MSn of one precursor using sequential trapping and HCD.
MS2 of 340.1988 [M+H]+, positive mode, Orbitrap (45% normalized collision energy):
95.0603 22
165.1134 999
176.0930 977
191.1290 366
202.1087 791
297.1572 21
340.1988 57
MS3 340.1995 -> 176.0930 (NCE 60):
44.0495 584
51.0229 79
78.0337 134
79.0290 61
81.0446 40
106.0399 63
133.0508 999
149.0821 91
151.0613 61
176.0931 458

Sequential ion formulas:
C16H22N9+ -(C8H12N4)-> C8H10N5+
Question: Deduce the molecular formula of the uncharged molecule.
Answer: C16H21N9
Question: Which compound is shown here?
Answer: N,N-dimethyl-6-(4-{1-methyl-1H-pyrazolo[3,4-d]pyrimidin-4-yl}piperazin-1-yl)pyrimidin-4-amine
Question: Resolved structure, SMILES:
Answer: CN(C)c1cc(N2CCN(c3ncnc4c3cnn4C)CC2)ncn1
